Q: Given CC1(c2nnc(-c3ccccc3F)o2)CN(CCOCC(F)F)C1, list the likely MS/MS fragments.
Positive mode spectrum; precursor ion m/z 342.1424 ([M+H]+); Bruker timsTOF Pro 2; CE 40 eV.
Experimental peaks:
96.081|0.03
109.046|0.05
122.041|0.16
123.025|0.06
130.065|0.02
136.056|0.04
137.056|0.05
138.073|0.13
139.083|0.02
142.053|0.03
162.072|0.46
177.083|0.49
178.104|0.03
205.078|1.00
342.142|0.03
CCS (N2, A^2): 178.8
